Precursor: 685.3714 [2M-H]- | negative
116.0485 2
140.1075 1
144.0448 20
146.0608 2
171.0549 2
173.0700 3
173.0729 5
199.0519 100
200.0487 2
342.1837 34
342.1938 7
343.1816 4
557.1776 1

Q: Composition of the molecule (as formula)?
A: C19H25N3O3
Q: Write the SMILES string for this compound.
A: CN(CC1CCCCC1O)C(=O)NCc1cc(=O)[nH]c2ccccc12
Q: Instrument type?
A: Bruker timsTOF Pro 2
Q: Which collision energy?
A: 60 eV
Q: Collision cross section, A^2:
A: 259.2
